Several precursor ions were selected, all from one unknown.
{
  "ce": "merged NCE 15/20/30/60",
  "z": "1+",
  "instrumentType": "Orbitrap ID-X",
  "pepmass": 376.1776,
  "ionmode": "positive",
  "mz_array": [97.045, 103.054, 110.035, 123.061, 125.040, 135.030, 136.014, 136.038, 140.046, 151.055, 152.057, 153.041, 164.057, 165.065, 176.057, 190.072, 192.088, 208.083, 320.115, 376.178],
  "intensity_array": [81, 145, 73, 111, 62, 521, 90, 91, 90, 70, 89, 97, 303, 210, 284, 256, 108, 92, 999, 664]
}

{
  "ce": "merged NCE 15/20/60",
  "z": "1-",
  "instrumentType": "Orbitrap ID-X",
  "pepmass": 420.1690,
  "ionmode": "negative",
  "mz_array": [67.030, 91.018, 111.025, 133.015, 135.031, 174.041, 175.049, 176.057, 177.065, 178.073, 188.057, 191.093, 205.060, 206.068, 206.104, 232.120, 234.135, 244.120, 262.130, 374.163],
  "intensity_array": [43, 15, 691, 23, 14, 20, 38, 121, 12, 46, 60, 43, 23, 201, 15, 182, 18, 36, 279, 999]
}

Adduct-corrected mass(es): 375.1703 from 376.1776 as [M+H]+; 375.1708 from 420.1690 as [M+HCOO]-.
formula: C18H22FN5O3
fragments: from the [M+H]+ precursor, 320.115 C14H15FN5O3+, 190.072 C8H8N5O+, 176.057 C7H6N5O+, 164.057 C6H6N5O+, 135.030 C5H3N4O+
smiles: CC(C)(C)n1ncc2c(=O)[nH]c(NCC(O)COc3ccc(F)cc3)nc21
